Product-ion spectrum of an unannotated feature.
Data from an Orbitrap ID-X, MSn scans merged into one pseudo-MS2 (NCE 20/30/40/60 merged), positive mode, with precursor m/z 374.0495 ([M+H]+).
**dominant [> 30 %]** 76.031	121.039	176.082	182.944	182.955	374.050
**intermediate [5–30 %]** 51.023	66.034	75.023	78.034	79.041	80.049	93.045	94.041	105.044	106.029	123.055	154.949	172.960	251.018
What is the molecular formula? C17H16BrN3O2
Name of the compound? 5-(4-bromophenyl)-3-ethyl-1-isonicotinoyl-4,5-dihydro-1H-pyrazol-5-ol
Enter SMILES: CCC1=NN(C(=O)c2ccncc2)C(O)(c2ccc(Br)cc2)C1
